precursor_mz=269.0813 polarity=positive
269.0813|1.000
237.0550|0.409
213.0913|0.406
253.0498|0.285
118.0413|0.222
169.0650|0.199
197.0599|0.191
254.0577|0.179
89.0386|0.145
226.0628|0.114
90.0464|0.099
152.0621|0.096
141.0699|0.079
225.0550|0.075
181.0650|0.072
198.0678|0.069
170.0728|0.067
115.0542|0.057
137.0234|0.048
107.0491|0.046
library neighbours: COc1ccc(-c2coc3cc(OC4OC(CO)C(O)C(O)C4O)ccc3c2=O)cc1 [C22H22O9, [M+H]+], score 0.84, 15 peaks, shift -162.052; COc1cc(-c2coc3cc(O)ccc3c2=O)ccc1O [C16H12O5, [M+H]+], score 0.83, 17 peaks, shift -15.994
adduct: [M+H]+
candidate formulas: C9H12N6O2S (-0.8 ppm), C16H12O4 (+1.7 ppm), C8H13F5O4 (+2.3 ppm), C13H13FO5 (-2.5 ppm), C8H16N2O6S (+4.2 ppm); 15 CHNOPSFCl formulas within 5 ppm
formula: C16H12O4
class: Phenylpropanoids and polyketides > Isoflavonoids > O-methylated isoflavonoids
np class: Shikimates and Phenylpropanoids; Isoflavonoids; Isoflavones
smiles: COc1ccc(-c2coc3cc(O)ccc3c2=O)cc1
name: formononetin
main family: Fabaceae
instrument: Orbitrap ID-X, MSn scans merged into one pseudo-MS2
collision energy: merged NCE 20/40/45/60
